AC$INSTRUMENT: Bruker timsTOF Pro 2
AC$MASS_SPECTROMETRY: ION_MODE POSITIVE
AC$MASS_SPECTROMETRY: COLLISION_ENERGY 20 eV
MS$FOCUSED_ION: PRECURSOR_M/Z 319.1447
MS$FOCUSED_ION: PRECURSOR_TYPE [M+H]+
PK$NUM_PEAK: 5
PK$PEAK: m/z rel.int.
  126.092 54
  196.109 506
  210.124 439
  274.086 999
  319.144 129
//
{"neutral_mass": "318.1362", "formula": "C12H22N4O4S", "fragments": "274.086 C10H16N3O4S+, 210.124 C10H16N3O2+, 196.109 C9H14N3O2+, 126.092 C7H12NO+", "neutral_losses": "C2H7N (dimethylamine or ethylamine) to 274.086", "smiles": "O=S(=O)(CCN1CC(C)OC(c2nc(C)no2)C1)N(C)C"}
